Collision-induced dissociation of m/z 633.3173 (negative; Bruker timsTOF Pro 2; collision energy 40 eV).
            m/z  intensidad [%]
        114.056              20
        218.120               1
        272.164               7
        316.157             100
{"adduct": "[2M-H]-", "formula": "C18H23NO4", "fragments": "316.157 C18H22NO4-; 272.164 C17H22NO2-; 114.056 C5H8NO2-", "smiles": "COc1ccc2c(c1)CCCC2CC(=O)N1CCC(C(=O)O)C1", "name": "1-[2-(6-methoxy-1,2,3,4-tetrahydronaphthalen-1-yl)acetyl]pyrrolidine-3-carboxylic acid"}
